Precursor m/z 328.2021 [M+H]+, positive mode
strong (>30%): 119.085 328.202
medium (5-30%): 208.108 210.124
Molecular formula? C19H25N3O2. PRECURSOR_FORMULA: C19H26N3O2+. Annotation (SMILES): Cc1oc(C)nc1C(=O)N1CCN(Cc2ccc(C)c(C)c2)CC1. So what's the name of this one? 1-(2,5-DIMETHYL-1,3-OXAZOLE-4-CARBONYL)-4-[(3,4-DIMETHYLPHENYL)METHYL]PIPERAZINE. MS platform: Orbitrap ID-X. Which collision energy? NCE 20.
